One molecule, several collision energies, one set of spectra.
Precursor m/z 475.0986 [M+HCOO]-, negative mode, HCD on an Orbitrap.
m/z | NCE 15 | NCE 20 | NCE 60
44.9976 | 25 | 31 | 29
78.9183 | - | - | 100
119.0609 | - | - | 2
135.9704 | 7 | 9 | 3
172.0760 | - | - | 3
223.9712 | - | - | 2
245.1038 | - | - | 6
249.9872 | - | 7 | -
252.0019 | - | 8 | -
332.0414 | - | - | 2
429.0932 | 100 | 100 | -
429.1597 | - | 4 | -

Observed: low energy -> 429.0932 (C20H22BrN4O2-) base peak; high energy -> 78.9183 (Br-) base peak.
1. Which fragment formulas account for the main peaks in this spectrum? 429.0932 C20H22BrN4O2-, 78.9183 Br-
2. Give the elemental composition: C20H23BrN4O2
3. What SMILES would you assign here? O=C(NCc1cnc2n1CCCC2)C1CCCN1C(=O)c1ccc(Br)cc1
